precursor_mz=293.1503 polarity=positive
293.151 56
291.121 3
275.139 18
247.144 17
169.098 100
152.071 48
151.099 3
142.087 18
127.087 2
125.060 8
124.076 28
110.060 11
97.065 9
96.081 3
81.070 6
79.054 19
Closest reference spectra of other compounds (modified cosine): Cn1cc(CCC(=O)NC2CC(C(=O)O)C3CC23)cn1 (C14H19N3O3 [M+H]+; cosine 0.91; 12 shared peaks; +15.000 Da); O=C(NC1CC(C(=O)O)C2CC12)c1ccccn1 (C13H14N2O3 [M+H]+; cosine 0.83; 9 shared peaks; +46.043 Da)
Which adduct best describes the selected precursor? [M+H]+
Formulas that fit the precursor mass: C16H16N6 (-2.1 ppm), C15H20N2O4 (+2.5 ppm), C16H21FN2S (+7.1 ppm), C14H23F2O2P (+9.1 ppm); 24 CHNOPSFCl formulas within 10 ppm
Elemental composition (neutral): C15H20N2O4
Give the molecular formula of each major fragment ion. 169.098 C8H13N2O2+; 152.071 C8H10NO2+; 124.076 C7H10NO+
Which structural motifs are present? carboxylic acid; amide
Annotation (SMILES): Cc1noc(C)c1CCC(=O)NC1CC(C(=O)O)C2CC12
Name: rac-(1R,2R,4S,5S)-4-[3-(3,5-dimethyl-1,2-oxazol-4-yl)propanamido]bicyclo[3.1.0]hexane-2-carboxylic acid
Which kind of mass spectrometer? Bruker timsTOF Pro 2
Energy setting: 20 eV
Collision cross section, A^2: 168.4
